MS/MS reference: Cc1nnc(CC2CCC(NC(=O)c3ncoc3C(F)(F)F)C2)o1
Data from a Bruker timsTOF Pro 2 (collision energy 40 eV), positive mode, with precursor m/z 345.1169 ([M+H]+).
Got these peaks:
tall: 165.1027 [C9H13N2O+]	99.0558 [C4H7N2O+]	163.9959 [C5HF3NO2+]. medium: 161.0161 [C5H3F2N2O2+]	181.0223 [C5H4F3N2O2+]. short: 123.0919 [C7H11N2+]	67.0550 [C5H7+]	81.0705 [C6H9+]	111.0556 [C5H7N2O+]	106.0653 [C7H8N+]	79.0548	121.0036 [C5HN2O2+].
